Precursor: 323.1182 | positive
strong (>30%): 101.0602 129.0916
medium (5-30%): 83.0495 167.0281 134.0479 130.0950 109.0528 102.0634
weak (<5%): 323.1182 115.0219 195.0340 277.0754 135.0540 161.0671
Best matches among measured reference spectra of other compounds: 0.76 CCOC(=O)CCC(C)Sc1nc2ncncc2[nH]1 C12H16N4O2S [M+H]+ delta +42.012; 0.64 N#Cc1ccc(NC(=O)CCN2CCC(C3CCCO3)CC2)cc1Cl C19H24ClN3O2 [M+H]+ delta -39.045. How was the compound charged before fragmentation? [M+H]+. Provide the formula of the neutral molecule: C14H18N4O3S. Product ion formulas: 129.0916 C7H13O2+; 115.0219 C5H7OS+; 101.0602 C5H9O2+; 83.0495 C5H7O+. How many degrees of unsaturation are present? 8. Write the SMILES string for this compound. S(c1nnnn1-c1ccc(O)cc1)C(C)CCC(=O)OCC. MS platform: Bruker timsTOF Pro 2. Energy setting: 20/40/60 eV combined. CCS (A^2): 175.9.
